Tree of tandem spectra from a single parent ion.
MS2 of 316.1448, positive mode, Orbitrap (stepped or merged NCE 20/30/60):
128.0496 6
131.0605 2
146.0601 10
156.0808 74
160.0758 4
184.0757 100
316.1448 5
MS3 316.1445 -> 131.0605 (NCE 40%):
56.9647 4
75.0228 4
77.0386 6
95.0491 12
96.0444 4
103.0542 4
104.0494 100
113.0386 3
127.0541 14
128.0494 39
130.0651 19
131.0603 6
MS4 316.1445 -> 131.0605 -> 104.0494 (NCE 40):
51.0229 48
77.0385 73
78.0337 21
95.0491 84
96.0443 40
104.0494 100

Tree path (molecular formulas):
C20H18N3O+ -(C12H11NO)-> C8H7N2+ -(CHN)-> C7H6N+
ADDUCT: [M+H]+
FORMULA: C20H17N3O
SMILES: O=C(CCc1ccc2ccccc2n1)Nc1cccc2cc[nH]c12
NAME: N-(1H-indol-7-yl)-3-(quinolin-2-yl)propanamide
